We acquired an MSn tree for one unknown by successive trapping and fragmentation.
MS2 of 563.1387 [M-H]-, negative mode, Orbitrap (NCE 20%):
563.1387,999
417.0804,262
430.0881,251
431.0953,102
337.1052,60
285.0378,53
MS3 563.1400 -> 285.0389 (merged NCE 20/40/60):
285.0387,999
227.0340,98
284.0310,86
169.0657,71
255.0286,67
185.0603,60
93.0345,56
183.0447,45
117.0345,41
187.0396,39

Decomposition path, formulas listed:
C26H27O14- -(C11H18O8)-> C15H9O6-
FORMULA	C26H28O14
NAME	Kaenpferol 3-xyloside 7-rhamnoside
SMILES	CC1OC(Oc2cc(O)c3c(=O)c(OC4OCC(O)C(O)C4O)c(-c4ccc(O)cc4)oc3c2)C(O)C(O)C1O
